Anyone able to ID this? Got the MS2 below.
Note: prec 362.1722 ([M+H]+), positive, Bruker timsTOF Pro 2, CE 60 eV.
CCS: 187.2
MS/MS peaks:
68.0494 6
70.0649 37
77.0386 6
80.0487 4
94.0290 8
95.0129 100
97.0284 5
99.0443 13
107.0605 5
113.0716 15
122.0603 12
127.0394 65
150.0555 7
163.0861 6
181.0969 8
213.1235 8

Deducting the [M+H]+ adduct from the precursor gives 362.1722 - 1.0073 = 361.1649 Da.
Only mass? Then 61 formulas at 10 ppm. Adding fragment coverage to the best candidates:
C15H24FN3O6 0.0 ppm, 100%
C11H23N9O3S +1.3 ppm, 100%
C18H23N3O5 +3.2 ppm, 100%
Coverage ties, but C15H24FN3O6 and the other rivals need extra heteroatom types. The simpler C18H23N3O5 is right (+3.2 ppm; RDBE 9).
Fragments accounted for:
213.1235 C10H17N2O3+, loss of C8H7NO2
181.0969 C9H13N2O2+, loss of C9H11NO3
127.0394 C6H7O3+, loss of C12H17N3O2
122.0603 C7H8NO+, loss of C11H16N2O4
113.0716 C5H9N2O+, loss of C13H15NO4
99.0443 C5H7O2+, loss of C13H17N3O3
95.0129 C5H3O2+, loss of C13H21N3O3
94.0290 C5H4NO+, loss of C13H20N2O4
70.0649 C4H8N+, loss of C14H16N2O5; pyrrolinium (proline/pyrrolidine immonium)
Annotation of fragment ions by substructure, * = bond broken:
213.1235 *N1CCC(NC(=O)C2(C(=O)OC)CC2)C1
127.0394 *C(=O)C1(C(=O)OC)CC1
122.0603 *c1conc1C1CCC1
99.0443 *C1(C(=O)OC)CC1
Formula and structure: C18H23N3O5; o1cc(C(=O)N2CCC(NC(=O)C3(C(=O)OC)CC3)C2)c(C2CCC2)n1
